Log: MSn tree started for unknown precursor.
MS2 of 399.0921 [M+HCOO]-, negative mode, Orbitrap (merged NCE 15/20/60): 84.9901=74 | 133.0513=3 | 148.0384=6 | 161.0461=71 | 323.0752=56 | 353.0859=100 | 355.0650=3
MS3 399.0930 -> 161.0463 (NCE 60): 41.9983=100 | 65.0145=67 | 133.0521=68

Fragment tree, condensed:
C16H14F3N4O5- -(C9H9F3O4)-> C7H5N4O-
FORMULA	C15H13F3N4O3
SMILES	Cc1noc2ncnc(NC(CO)c3ccccc3OC(F)(F)F)c12
NAME	2-({3-methyl-[1,2]oxazolo[5,4-d]pyrimidin-4-yl}amino)-2-[2-(trifluoromethoxy)phenyl]ethan-1-ol
